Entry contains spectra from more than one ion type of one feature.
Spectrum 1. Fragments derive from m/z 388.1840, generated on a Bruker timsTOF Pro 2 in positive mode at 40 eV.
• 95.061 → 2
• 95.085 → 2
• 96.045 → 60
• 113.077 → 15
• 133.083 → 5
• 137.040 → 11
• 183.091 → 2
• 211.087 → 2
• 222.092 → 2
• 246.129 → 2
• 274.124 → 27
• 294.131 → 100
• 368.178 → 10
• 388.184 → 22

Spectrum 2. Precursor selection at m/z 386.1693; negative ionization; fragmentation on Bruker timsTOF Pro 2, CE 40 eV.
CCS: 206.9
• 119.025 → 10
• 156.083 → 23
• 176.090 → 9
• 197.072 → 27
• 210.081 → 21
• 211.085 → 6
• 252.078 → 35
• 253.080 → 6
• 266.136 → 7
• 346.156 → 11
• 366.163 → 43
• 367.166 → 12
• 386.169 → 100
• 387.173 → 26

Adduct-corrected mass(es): 387.1767 from 388.1840 as [M+H]+; 387.1766 from 386.1693 as [M-H]-.
formula: C21H23F2N3O2
fragments: from the [M-H]- precursor, 366.163 C21H21FN3O2-, 346.156 C21H20N3O2-, 252.078 C14H10N3O2-, 197.072 C12H9N2O-, 156.083 C8H11FNO-
smiles: c1cc(CNC(=O)C2(C)CCC(F)(F)CC2)ccc1C(=O)Nc1ccncc1
name: 4-{[(4,4-difluoro-1-methylcyclohexyl)formamido]methyl}-N-(pyridin-4-yl)benzamide
